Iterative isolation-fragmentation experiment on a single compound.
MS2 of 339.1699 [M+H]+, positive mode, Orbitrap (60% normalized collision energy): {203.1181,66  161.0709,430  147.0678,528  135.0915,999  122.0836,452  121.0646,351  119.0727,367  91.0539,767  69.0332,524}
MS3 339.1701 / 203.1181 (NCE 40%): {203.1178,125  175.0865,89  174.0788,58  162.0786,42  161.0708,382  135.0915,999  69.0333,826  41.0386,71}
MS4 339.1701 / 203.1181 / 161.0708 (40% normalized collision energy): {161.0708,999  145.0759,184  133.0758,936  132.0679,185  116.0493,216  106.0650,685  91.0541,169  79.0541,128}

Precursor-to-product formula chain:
C20H23N2O3+, minus C8H8O2 gives C12H15N2O+, minus C3H6 gives C9H9N2O+
FORMULA: C20H22N2O3
SMILES: Cc1ccc(NC(=O)COc2ccccc2C)cc1NC(=O)C1CC1
